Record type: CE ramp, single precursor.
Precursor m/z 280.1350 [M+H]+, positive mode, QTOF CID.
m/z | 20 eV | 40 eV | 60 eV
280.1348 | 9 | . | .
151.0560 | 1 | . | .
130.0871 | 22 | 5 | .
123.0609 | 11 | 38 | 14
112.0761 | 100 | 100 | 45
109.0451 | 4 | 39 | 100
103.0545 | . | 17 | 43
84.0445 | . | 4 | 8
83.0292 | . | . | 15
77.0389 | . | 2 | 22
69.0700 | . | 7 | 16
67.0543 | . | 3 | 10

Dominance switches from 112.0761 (C6H10NO+) to 109.0451 (C7H6F+) across the collision energy range.
FRAGMENTS: 130.0871 C6H12NO2+, 123.0609 C8H8F+, 112.0761 C6H10NO+, 109.0451 C7H6F+, 103.0545 C8H7+, 77.0389 C6H5+, 69.0700 C5H9+
FORMULA: C15H18FNO3
SMILES: O=C(CCc1ccc(F)cc1)NC1CCC(C(=O)O)C1
